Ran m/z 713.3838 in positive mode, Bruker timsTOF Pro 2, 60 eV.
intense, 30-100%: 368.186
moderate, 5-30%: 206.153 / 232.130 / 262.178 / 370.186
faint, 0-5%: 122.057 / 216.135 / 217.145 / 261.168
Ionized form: [2M+Na]+
Composition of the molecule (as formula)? C17H31NO4S
Name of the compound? N-{3-ethoxyspiro[3.5]nonan-1-yl}-2-(propane-2-sulfonyl)propanamide
2D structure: CCOC1CC(NC(=O)C(C)S(=O)(=O)C(C)C)C12CCCCC2
